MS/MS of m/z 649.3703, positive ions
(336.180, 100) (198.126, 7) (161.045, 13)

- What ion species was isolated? [2M+Na]+
- Elemental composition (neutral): C17H23N5O
- Major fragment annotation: 336.180 C17H23N5NaO+; 198.126 C12H17NNa+; 161.045 C7H5N4O+
- Functional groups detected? urea; benzene ring; pyrrolidine
- Resolved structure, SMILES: Cn1cnc(CNC(=O)N2CCCC2(C)Cc2ccccc2)n1
- Library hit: 2-benzyl-2-methyl-N-[(1-methyl-1H-1,2,4-triazol-3-yl)methyl]pyrrolidine-1-carboxamide
- MS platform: Bruker timsTOF Pro 2
- Energy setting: 60 eV
- Collision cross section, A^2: 248.7
